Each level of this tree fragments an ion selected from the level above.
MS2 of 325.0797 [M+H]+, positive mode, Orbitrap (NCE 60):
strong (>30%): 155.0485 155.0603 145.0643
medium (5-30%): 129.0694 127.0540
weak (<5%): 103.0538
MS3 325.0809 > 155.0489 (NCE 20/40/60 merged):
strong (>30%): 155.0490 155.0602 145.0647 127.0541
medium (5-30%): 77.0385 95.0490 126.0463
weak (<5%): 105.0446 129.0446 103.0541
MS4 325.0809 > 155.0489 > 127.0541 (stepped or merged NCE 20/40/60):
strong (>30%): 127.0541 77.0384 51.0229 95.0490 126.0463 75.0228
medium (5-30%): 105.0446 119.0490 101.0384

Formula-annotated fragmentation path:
C18H14FN2OS+ -(C7H7FN2S)-> C11H7O+ -(CO)-> C10H7+
FORMULA	C18H13FN2OS
SMILES	O=C(NC(=S)Nc1ccccc1F)c1ccc2ccccc2c1
NAME	N-[(2-fluorophenyl)carbamothioyl]naphthalene-2-carboxamide
